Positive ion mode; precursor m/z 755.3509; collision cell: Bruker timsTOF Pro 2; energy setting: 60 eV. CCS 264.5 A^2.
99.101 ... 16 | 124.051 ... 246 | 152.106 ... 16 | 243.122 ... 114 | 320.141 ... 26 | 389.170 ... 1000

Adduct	[2M+Na]+
Neutral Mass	366.1804
Formula	C19H22N6O2
Precursor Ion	C38H44N12NaO4+
Fragments	389.170 C19H22N6NaO2+, 243.122 C11H16N4NaO+, 124.051 C5H6N3O+
Name	1-[2-(5-phenyl-1,2,4-oxadiazol-3-yl)azepan-1-yl]-3-(1H-1,2,4-triazol-1-yl)propan-1-one
Smiles	O=C(CCn1cncn1)N1CCCCCC1c1noc(-c2ccccc2)n1
